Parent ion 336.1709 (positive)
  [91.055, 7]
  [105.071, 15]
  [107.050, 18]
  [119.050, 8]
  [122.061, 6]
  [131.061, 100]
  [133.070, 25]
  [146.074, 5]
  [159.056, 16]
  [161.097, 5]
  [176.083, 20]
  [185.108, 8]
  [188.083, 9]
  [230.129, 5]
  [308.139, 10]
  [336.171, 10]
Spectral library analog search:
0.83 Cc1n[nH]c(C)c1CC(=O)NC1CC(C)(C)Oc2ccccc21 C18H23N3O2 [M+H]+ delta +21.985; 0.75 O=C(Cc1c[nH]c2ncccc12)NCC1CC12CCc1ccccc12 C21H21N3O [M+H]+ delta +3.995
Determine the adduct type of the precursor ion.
[M+H]+
Molecular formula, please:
C20H21N3O2
Top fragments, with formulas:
176.083 C9H10N3O+; 159.056 C9H7N2O+; 131.061 C8H7N2+; 107.050 C7H7O+; 105.071 C8H9+
Which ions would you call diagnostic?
91.055 = benzyl/tropylium
Report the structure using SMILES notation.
O=C(Cc1c[nH]c2ncccc12)NCc1ccccc1OC1CCC1
Instrument:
Bruker timsTOF Pro 2
Energy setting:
40 eV
Collision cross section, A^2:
189.6
